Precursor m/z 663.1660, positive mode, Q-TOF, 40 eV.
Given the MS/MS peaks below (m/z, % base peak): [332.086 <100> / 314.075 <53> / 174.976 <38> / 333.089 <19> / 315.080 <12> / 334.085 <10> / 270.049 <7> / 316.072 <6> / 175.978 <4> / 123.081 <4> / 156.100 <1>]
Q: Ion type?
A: [2M+H]+
Q: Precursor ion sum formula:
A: C30H33Cl2F4N2O6+
Q: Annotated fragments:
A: 332.086 C15H17ClF2NO3+, 314.075 C15H15ClF2NO2+, 270.049 C13H11ClF2NO+, 174.976 C7H2ClF2O+, 123.081 C8H11O+
Q: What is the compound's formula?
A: C15H16ClF2NO3
Q: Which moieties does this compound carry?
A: carboxylic acid; amide; benzene ring; aryl fluoride; aryl chloride
Q: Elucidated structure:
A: O=C(O)CC1CCCN(C(=O)c2cc(F)c(F)cc2Cl)CC1
